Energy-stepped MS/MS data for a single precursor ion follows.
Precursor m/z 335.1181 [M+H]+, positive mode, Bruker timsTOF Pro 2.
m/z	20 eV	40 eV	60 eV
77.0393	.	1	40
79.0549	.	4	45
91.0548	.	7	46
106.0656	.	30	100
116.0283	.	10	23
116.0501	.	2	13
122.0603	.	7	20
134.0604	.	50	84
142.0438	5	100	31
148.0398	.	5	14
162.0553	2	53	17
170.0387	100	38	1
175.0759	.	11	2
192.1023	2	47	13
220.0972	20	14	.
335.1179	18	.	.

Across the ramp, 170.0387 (C6H8N3OS+) is the base peak at the low end and 106.0656 (C7H8N+) at the high end.
Q: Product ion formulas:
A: 220.0972 C12H14NO3+, 192.1023 C11H14NO2+, 175.0759 C11H11O2+, 170.0387 C6H8N3OS+, 162.0553 C9H8NO2+, 148.0398 C8H6NO2+, 142.0438 C5H8N3S+, 134.0604 C8H8NO+
Q: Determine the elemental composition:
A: C15H18N4O3S
Q: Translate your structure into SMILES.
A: CC(Sc1nncn1C)C(=O)Nc1ccc2c(c1)OCCCO2
